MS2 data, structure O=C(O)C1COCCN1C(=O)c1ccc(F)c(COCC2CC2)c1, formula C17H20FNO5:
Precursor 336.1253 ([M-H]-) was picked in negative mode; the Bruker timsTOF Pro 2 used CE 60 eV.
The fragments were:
mz, int %
69.035, 7
71.050, 3
87.024, 16
107.031, 100
124.033, 10
179.087, 25
